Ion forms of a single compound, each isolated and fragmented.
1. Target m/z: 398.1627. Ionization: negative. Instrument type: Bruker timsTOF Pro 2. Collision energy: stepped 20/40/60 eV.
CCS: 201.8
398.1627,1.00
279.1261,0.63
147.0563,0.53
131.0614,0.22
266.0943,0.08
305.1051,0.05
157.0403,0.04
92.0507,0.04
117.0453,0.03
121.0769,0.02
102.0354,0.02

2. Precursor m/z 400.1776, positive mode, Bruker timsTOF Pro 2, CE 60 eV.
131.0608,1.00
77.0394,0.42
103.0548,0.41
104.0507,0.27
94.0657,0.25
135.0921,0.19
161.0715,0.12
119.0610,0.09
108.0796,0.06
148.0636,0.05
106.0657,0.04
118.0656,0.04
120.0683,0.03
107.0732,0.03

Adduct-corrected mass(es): 399.1700 from 398.1627 as [M-H]-, 399.1703 from 400.1776 as [M+H]+.
formula	C23H21N5O2
fragments	from the [M-H]- precursor, 305.1051 C17H13N4O2-; 279.1261 C16H15N4O-; 266.0943 C15H12N3O2-; 147.0563 C8H7N2O-; 131.0614 C8H7N2-
smiles	c1ccc2nn(CC(=O)Nc3cc(NC(=O)Nc4ccccc4)ccc3C)cc2c1
name	2-(2H-indazol-2-yl)-N-{2-methyl-5-[(phenylcarbamoyl)amino]phenyl}acetamide
